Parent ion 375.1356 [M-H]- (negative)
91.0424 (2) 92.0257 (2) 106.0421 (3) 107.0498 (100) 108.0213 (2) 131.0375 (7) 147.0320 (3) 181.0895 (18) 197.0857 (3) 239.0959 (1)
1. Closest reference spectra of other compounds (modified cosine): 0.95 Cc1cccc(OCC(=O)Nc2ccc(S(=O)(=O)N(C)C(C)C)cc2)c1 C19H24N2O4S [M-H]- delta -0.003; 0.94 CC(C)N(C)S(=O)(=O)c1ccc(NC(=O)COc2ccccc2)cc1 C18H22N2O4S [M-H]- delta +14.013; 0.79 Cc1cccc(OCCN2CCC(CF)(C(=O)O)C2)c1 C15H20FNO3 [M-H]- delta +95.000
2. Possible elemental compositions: C22H20N2O4 (+1.5 ppm), C12H27ClFN4O4P (-3.6 ppm), C19H24N2O4S (-7.4 ppm); 115 CHNOPSFCl formulas within 10 ppm
3. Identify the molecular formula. C19H24N2O4S
4. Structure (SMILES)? c1cc(NC(=O)COc2ccccc2C)ccc1S(=O)(=O)N(C)C(C)C
5. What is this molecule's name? N-{4-[methyl(propan-2-yl)sulfamoyl]phenyl}-2-(2-methylphenoxy)acetamide
6. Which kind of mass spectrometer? Bruker timsTOF Pro 2
7. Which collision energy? 60 eV
8. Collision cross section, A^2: 208.9
